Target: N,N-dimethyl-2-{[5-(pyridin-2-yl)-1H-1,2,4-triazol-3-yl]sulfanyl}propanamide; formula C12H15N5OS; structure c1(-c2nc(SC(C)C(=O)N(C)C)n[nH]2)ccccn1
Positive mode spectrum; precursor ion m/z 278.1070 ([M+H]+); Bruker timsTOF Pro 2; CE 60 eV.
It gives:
105.0454; 100 / 78.0344; 56 C5H4N+ / 72.0813; 13 C4H10N+ / 92.0501; 8 / 179.0395; 6 C7H7N4S+ / 117.0579; 4 / 118.0535; 4 / 143.0611; 3 / 72.0451; 3 C3H6NO+ / 107.0607; 3 / 205.0547; 2 C9H9N4S+ / 147.0671; 2 C7H7N4+
